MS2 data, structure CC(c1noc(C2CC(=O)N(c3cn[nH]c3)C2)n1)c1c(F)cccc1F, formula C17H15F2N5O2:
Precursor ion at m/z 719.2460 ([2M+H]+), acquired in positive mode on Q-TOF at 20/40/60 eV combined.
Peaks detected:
+++ 30-100% | 360.1269 [C17H16F2N5O2+]
++ 5-30% | 150.0667 [C7H8N3O+]
+ 0-5% | 220.0832 [C9H10N5O2+]
